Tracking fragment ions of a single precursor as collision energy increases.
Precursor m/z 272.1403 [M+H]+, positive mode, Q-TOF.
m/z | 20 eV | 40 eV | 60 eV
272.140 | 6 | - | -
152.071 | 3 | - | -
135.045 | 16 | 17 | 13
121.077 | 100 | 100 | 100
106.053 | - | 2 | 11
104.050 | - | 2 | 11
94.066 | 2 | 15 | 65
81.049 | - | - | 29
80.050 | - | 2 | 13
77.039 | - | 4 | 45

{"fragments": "135.045 C8H7O2+, 121.077 C7H9N2+, 106.053 C6H6N2+, 104.050 C7H6N+, 94.066 C6H8N+, 80.050 C5H6N+, 77.039 C6H5+", "formula": "C15H17N3O2", "smiles": "n1cc2c([nH]1)C(NCc1cccc3c1OCO3)CCC2"}
